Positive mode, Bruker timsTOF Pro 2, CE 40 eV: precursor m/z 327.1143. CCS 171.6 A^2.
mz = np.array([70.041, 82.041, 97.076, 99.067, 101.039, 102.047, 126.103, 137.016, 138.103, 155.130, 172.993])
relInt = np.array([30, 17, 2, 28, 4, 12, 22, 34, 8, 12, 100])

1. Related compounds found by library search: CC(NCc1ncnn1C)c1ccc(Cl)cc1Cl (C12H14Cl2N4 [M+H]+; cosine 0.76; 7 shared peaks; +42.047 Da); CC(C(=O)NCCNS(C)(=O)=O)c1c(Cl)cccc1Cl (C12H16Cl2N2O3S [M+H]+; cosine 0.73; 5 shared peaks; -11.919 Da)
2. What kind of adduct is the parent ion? [M+H]+
3. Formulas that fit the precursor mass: C15H20Cl2N4 (+1.6 ppm), C8H13F3N8O3 (+2.3 ppm), C13H15F5N2O2 (+5.1 ppm), C11H20F2N4OS2 (+7.2 ppm); 64 CHNOPSFCl formulas within 10 ppm
4. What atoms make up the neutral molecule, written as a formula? C15H20Cl2N4
5. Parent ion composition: C15H21Cl2N4+
6. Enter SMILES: CC(C)Cn1ncnc1CNC(C)c1ccc(Cl)cc1Cl
